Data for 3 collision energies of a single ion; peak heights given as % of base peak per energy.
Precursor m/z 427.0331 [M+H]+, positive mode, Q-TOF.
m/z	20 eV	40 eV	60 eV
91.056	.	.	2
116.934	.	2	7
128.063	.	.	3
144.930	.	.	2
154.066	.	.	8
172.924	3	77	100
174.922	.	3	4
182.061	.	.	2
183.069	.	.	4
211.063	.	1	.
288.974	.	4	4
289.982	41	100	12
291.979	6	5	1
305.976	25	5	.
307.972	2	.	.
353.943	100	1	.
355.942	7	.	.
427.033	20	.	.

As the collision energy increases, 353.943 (C13H9BrNO4S+) gives way to 172.924 (C5H2BrO2+) as the dominant ion.
1. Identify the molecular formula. C17H19BrN2O4S
2. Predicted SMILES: CCN(CC)S(=O)(=O)c1ccc2c(c1)CCN2C(=O)c1ccc(Br)o1
